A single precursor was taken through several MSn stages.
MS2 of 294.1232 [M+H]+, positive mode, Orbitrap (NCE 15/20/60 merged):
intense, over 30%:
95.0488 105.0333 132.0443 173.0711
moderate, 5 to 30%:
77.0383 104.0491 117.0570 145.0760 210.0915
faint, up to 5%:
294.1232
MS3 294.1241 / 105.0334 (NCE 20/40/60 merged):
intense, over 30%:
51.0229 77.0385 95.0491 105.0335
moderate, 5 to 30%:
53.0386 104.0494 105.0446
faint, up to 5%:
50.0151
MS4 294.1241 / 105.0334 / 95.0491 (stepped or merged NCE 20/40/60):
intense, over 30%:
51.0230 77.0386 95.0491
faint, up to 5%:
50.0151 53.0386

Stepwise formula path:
C17H16N3O2+, minus C10H11N3O gives C7H5O+
Question: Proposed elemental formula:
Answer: C17H15N3O2
Question: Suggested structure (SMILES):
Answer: Cc1noc(C(NC(=O)c2ccccc2)c2ccccc2)n1
